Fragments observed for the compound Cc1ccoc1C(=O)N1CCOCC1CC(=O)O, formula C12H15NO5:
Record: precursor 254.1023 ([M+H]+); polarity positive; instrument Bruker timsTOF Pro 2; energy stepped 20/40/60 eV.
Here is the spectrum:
81.034 3 C5H5O+
86.060 7 C4H8NO+
109.029 100 C6H5O2+
194.082 38 C10H12NO3+
236.093 7 C12H14NO4+
254.104 3 C12H16NO5+
